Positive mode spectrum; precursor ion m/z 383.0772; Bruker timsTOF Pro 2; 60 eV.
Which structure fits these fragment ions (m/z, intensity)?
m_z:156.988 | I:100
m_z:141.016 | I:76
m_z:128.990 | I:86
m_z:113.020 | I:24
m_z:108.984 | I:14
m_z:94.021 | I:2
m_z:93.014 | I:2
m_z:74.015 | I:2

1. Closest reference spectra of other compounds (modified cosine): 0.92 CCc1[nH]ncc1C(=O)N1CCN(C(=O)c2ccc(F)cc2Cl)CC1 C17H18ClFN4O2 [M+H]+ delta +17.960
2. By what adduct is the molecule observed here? [M+H]+
3. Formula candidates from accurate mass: C18H14ClF3N2O2 (+0.9 ppm), C8H21Cl2FN8S2 (+2.0 ppm), C15H16Cl2N6O2 (-3.3 ppm); 195 CHNOPSFCl formulas within 10 ppm
4. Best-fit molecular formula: C18H14ClF3N2O2
5. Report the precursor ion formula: C18H15ClF3N2O2+
6. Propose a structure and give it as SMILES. c1(Cl)c(F)cccc1C(=O)N1CCN(C(=O)c2c(F)cccc2F)CC1
